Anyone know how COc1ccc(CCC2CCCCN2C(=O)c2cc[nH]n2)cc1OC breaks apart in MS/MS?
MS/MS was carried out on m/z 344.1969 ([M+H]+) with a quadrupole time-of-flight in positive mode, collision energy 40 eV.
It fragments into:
+++ (> 30 %):
95.025, 151.076
++ (5–30 %):
95.086, 107.049, 124.051, 136.052, 160.088, 177.091
Ion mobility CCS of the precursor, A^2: 256.7
